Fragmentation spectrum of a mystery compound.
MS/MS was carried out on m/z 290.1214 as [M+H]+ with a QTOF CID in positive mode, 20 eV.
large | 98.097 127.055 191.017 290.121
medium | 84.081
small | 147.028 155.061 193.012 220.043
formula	C16H19NO2S
groups	sulfonamide, benzene ring, piperidine
smiles	CC1CCCN(S(=O)(=O)c2ccc3ccccc3c2)C1
